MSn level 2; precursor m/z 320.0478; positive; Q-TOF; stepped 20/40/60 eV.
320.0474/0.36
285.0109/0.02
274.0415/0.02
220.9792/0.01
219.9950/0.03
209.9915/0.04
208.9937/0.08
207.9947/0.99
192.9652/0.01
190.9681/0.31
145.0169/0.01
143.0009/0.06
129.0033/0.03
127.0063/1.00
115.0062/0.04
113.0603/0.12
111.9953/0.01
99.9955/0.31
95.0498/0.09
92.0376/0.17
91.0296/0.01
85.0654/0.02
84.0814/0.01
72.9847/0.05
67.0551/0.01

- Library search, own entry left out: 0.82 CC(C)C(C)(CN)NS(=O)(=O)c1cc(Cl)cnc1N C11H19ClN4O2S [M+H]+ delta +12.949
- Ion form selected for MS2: [M+H]+
- Candidate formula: C11H14ClN3O4S
- Main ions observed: 207.9947 C5H7ClN3O2S+; 190.9681 C5H4ClN2O2S+; 92.0376 C5H4N2+
- Molecular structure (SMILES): CC(NS(=O)(=O)c1cc(Cl)cnc1N)(C(=O)O)C1CC1
